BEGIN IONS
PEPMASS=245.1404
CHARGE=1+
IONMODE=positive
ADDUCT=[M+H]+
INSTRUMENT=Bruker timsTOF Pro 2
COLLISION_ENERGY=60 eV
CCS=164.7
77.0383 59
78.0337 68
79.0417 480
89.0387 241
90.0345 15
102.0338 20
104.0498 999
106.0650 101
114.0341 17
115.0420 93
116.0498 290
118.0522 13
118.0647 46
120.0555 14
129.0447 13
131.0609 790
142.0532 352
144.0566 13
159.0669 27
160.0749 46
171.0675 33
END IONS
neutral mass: 244.1324
precursor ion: C13H17N4O+
fragments: 171.0675 C9H7N4+, 79.0417 C5H5N+, 78.0337 C5H4N+
formula: C13H16N4O
rdbe: 8
groups: amide; pyridine; pyrazole
smiles: CC(C)(C)C(=O)Nc1cc(-c2ccncc2)n[nH]1
name: 2,2-dimethyl-N-[3-(pyridin-4-yl)-1H-pyrazol-5-yl]propanamide
